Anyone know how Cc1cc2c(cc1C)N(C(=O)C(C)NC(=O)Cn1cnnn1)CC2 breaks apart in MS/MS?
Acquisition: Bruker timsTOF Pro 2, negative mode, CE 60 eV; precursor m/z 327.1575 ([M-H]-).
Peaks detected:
ions <- data.frame(mz = c(124.0520, 143.0739, 144.0820, 146.0972, 152.0469),
  intensity = c(17, 3, 100, 3, 6),
  ion = c(NA, "C10H9N-", "C10H10N-", "C10H12N-", NA))
Ion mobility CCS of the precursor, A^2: 183.9
